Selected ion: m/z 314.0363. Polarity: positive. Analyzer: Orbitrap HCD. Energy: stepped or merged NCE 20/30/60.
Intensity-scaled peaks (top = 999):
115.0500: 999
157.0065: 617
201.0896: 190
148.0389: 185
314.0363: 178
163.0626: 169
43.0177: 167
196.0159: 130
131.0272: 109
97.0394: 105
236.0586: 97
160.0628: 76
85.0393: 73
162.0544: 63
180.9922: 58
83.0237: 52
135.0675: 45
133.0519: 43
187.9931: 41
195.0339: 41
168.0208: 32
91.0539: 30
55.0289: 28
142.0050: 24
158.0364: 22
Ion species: [M+H]+
neutral_monoisotopic_mass: 313.0288
Fragment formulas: 157.0065 C5H5N2O2S+; 148.0389 C8H6NO2+; 43.0177 C2H3O+
Label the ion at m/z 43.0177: C2H3O+
What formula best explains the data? C12H12ClN3O3S
Output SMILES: c1cc(NC(=O)CSc2nnc(C)o2)cc(Cl)c1OC
